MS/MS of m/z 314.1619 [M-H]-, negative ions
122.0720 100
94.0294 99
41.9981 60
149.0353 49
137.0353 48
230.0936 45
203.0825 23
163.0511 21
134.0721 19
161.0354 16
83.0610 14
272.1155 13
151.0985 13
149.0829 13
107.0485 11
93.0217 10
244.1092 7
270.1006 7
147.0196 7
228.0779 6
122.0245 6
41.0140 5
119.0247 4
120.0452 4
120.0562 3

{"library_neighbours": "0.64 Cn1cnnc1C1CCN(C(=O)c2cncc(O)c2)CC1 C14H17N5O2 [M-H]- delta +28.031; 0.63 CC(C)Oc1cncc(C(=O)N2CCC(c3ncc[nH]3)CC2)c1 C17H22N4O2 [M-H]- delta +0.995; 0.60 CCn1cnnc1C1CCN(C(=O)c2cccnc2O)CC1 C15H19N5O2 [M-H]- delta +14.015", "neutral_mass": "315.1695", "formula": "C16H21N5O2", "groups": "amide, pyridine, piperidine", "smiles": "CC(C)n1cnnc1C1CCN(C(=O)c2cncc(O)c2)CC1", "instrument": "Orbitrap ID-X", "collision_energy": "NCE 60"}
